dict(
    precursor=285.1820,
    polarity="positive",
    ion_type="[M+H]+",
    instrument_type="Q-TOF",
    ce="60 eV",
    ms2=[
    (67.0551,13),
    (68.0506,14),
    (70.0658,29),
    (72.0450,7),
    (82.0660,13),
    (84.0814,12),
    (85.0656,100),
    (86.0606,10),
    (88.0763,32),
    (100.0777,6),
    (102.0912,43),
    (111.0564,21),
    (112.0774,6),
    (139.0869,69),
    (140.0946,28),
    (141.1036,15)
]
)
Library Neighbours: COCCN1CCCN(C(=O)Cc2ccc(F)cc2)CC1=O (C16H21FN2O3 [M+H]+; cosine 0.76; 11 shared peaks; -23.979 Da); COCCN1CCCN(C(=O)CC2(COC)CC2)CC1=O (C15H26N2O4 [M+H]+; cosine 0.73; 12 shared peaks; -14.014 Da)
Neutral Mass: 284.1736
Formula: C14H24N2O4
Groups: amide, lactam, methoxy
Smiles: COCCN1CCCN(C(=O)C2OCCC2C)CC1=O
